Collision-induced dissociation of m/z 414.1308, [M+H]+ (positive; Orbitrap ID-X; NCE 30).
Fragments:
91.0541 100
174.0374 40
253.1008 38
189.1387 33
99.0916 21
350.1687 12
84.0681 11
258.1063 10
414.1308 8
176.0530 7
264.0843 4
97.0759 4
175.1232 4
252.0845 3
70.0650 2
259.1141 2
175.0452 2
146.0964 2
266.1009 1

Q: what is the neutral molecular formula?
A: C21H23N3O2S2
Q: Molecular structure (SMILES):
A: O=S(=O)(Cc1ccccc1)N1CCN(Cc2nc(-c3ccccc3)cs2)CC1
